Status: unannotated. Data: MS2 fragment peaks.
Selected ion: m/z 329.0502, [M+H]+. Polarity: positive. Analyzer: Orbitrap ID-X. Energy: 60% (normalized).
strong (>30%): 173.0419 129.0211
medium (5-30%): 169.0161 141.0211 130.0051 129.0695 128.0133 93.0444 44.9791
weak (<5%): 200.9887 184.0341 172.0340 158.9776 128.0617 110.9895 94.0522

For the [M+H]+ case the neutral comes to 329.0502 - 1.0073 = 328.0429 Da.
Formula: C17H13ClN2OS, -2.4 ppm, RDBE 12 (one of 52 candidates at 5 ppm).
My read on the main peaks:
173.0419 C11H9S+, loss of C6H5ClN2O
141.0211 C6H6ClN2+, loss of C11H8OS
129.0695 C10H9+, loss of C7H5ClN2OS
129.0211 C5H6ClN2+, loss of C12H8OS
44.9791 CHS+, loss of C16H13ClN2O
Fragment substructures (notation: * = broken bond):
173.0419 *CSc1ccc2ccccc2c1
129.0695 *c1ccc2ccccc2c1
129.0211 *Nc1ccc(Cl)cn1
Solution: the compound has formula C17H13ClN2OS and SMILES c1cccc2cc(SCC(=O)Nc3ccc(Cl)cn3)ccc12.
